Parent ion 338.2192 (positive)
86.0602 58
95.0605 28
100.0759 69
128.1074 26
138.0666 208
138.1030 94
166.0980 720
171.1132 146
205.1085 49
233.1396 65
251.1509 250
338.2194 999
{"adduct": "[M+H]+", "candidate_formulas": "C16H27N5O3 (+1.6 ppm), C11H28ClN9O (+4.1 ppm), C10H28N9O2P (+4.6 ppm), C16H30ClF2N3 (+6.8 ppm), C13H31N5O3S (-8.4 ppm); 16 CHNOPSFCl formulas within 10 ppm", "formula": "C16H27N5O3", "fragments": "251.1509 C12H19N4O2+, 233.1396 C12H17N4O+, 171.1132 C8H15N2O2+, 166.0980 C8H12N3O+, 138.1030 C7H12N3+, 138.0666 C6H8N3O+, 100.0759 C5H10NO+, 86.0602 C4H8NO+", "neutral_losses": "C4H9NO (morpholine) to 251.1509", "diagnostic_ions": "100.0759 = methylene-morpholinium", "smiles": "CCn1nc(C)c(NC(=O)C(=O)NCCCN2CCOCC2)c1C", "name": "N-(1-ethyl-3,5-dimethyl-1H-pyrazol-4-yl)-N'-[3-(morpholin-4-yl)propyl]ethanediamide", "instrument": "Bruker timsTOF Pro 2", "collision_energy": "20/40/60 eV combined", "ccs": "189.7"}
